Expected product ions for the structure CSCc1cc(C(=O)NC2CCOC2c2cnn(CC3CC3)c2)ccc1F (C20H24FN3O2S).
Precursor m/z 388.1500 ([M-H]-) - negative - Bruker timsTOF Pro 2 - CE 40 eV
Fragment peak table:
109.047 98
120.033 91
121.076 129
140.011 999
155.033 819
232.109 112
341.156 303
388.152 115
